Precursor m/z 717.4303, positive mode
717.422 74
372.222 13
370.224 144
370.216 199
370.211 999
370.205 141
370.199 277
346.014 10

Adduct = [2M+Na]+
Formula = C19H29N3O3
Fragments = 370.211 C19H29N3NaO3+
Instrument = Bruker timsTOF Pro 2
Collision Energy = 20 eV
Ccs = 268.8
